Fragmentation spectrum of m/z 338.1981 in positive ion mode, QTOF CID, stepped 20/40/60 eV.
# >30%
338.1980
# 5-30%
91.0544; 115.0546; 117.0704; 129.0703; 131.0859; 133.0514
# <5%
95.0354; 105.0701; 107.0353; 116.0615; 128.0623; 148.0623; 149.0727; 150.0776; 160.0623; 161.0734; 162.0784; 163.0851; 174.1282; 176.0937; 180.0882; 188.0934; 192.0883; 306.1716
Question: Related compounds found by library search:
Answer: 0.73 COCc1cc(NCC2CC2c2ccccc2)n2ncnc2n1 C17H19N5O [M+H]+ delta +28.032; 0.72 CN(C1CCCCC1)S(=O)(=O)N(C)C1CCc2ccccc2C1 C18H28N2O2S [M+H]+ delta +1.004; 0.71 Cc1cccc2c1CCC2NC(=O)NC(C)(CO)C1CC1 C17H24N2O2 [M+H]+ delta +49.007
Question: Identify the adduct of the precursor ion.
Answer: [M+H]+
Question: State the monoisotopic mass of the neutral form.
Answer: 337.1903
Question: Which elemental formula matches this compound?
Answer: C19H23N5O
Question: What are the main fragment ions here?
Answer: 131.0859 C10H11+, 129.0703 C10H9+, 117.0704 C9H9+, 115.0546 C9H7+, 91.0544 C7H7+
Question: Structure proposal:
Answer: COCc1cc(N2CCCC(c3ccccc3)CC2)n2ncnc2n1
